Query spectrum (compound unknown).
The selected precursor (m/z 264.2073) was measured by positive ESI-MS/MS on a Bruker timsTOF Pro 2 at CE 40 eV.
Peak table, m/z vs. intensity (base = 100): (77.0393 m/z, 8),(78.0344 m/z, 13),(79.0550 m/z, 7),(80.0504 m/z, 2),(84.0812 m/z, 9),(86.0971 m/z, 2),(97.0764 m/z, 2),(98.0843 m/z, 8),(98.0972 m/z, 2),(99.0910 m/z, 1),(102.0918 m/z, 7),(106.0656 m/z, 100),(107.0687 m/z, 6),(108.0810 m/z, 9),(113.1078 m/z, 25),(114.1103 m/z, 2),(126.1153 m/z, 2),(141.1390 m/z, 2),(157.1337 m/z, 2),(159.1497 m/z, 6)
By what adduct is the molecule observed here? [M+H]+. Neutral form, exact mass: 263.1998. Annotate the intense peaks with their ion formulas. 113.1078 C6H13N2+; 108.0810 C7H10N+; 106.0656 C7H8N+; 84.0812 C5H10N+; 78.0344 C5H4N+. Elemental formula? C15H25N3O. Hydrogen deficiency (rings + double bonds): 5. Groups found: alcohol, tertiary amine, pyridine, piperazine. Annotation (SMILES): CC(O)CN1CCN(C(C)c2cccnc2)CC1C.
